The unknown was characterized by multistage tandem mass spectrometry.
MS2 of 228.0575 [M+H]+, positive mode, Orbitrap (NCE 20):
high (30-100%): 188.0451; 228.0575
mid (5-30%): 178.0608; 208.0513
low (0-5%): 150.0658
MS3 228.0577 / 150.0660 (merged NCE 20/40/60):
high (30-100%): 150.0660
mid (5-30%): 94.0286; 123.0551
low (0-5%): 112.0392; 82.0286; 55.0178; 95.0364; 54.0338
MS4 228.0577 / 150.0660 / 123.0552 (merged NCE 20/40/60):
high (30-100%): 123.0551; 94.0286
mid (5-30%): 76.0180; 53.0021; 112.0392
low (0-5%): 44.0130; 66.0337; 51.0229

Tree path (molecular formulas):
C9H8F2N3O2+, minus C2F2O gives C7H8N3O+, minus CHN gives C6H7N2O+
formula	C9H7F2N3O2
smiles	Cn1ncc2nc(C(F)F)c(C(=O)O)cc21
